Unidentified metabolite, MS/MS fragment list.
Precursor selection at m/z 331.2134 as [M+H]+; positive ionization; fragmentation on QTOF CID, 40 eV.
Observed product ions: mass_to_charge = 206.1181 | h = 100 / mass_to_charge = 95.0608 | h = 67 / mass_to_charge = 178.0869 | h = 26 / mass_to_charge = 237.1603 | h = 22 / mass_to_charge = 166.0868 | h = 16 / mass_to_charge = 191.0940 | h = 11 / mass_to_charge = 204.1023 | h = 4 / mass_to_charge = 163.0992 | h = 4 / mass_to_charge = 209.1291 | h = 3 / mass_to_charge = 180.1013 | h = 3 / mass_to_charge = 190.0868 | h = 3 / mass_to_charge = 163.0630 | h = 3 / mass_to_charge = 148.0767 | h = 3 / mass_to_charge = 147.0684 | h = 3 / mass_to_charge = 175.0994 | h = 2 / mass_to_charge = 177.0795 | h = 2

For [M+H]+ the neutral molecule weighs 331.2134 - 1.0073 = 330.2061.
10 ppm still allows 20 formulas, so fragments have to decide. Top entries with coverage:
C11H26N10S -0.4 ppm, 99%
C9H28FN8O2P +1.3 ppm, 65%
C18H26N4O2 +1.7 ppm, 100%
C13H27ClN8 +4.2 ppm, 100%
C11H23FN10O +6.3 ppm, 94%
On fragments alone C18H26N4O2 and C13H27ClN8 are a draw. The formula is C18H26N4O2 (+1.7 ppm, RDBE 8).
Subformula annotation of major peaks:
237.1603 C13H21N2O2+, loss of C5H6N2
209.1291 C11H17N2O2+, loss of C7H10N2
206.1181 C12H16NO2+, loss of C6H11N3
204.1023 C12H14NO2+, loss of C6H13N3
180.1013 C10H14NO2+, loss of C8H13N3
178.0869 C10H12NO2+, loss of C8H15N3
166.0868 C9H12NO2+, loss of C9H15N3
163.0992 C8H11N4+, loss of C10H16O2
95.0608 C5H7N2+, loss of C13H20N2O2
Substructures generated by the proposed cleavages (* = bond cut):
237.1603 *N(C)C1CCN(c2cc(OC)cc(OC)c2)C1
206.1181 *C1CCN(c2cc(OC)cc(OC)c2)C1
204.1023 *C1CCN(c2cc(OC)cc(OC)c2)C1
95.0608 *Cc1c[nH]nc1C
The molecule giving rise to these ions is COc1cc(OC)cc(N2CCC(N(C)Cc3c[nH]nc3C)C2)c1 (C18H26N4O2).
